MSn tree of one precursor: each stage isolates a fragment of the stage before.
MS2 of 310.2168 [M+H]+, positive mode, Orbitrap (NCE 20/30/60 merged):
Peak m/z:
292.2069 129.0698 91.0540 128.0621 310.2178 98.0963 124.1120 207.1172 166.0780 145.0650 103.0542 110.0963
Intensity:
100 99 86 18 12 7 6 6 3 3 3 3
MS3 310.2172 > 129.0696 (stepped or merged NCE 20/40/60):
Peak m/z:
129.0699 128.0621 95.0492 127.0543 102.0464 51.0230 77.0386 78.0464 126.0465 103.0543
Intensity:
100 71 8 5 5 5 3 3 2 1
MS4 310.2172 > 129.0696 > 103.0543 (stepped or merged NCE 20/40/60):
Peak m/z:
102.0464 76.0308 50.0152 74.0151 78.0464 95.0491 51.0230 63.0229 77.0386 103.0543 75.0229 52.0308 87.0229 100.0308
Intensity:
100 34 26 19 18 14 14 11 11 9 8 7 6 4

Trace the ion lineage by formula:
C21H28NO+ -(C11H19NO)-> C10H9+ -(C2H2)-> C8H7+
{"formula": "C21H27NO", "class": "Benzenoids > Benzene and substituted derivatives > Diphenylmethanes", "smiles": "OC(CCCN1CCCCC1)(c1ccccc1)c1ccccc1", "name": "Diphenidol"}
